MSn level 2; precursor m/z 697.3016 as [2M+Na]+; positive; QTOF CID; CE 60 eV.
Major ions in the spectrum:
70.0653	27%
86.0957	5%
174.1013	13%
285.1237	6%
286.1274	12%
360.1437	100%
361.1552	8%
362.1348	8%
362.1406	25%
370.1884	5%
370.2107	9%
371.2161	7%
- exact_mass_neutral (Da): 337.1557
- Precursor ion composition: C34H48Cl2N6NaO4+
- What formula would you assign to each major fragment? 174.1013 C8H13N3Na+, 86.0957 C5H12N+, 70.0653 C4H8N+
- Calculated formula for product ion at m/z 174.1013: C8H13N3Na+
- Formula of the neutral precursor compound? C17H24ClN3O2
- Annotated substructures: amide, secondary amine, benzene ring, piperidine, aryl chloride
- What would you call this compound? 2-(3-chlorophenyl)-2-{[2-(3-methylpiperidin-1-yl)-2-oxoethyl]amino}propanamide
- Structural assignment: CC1CCCN(C(=O)CNC(C)(C(N)=O)c2cccc(Cl)c2)C1
